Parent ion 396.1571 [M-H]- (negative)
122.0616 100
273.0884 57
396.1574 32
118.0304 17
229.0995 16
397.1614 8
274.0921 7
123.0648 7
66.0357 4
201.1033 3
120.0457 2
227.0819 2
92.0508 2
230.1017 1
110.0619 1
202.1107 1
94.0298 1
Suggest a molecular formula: C21H23N3O5
Assigned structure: O=C(Nc1ccc(C(=O)N2CCC(C(=O)O)CC2)cc1)c1noc2c1CCCC2
Instrument: Bruker timsTOF Pro 2
CE: stepped 20/40/60 eV
Collision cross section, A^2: 218.5
